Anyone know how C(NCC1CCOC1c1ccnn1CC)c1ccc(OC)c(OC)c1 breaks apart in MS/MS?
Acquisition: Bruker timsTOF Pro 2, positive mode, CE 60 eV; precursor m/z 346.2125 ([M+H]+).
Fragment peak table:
strong, above 30% of base peak:
107.0499 [C7H7O+] / 151.0765 [C9H11O2+]
medium, 5-30%:
79.0547 [C6H7+] / 90.0466 [C7H6+] / 91.0545 [C7H7+] / 105.0341 [C7H5O+] / 106.0418 / 135.0450 [C8H7O2+]
Ion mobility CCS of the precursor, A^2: 185.7
